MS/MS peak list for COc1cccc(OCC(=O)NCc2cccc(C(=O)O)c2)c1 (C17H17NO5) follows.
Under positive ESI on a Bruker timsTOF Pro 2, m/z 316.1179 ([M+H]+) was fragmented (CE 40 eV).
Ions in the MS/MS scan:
{"ions": [[78.034, 100], [134.060, 69], [106.066, 46], [135.046, 35], [177.054, 25], [105.057, 25], [77.040, 23], [178.078, 19], [184.088, 18], [134.097, 16], [174.090, 14], [92.052, 14], [179.035, 13], [151.041, 12], [165.069, 11]]}
Collision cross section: 170.8
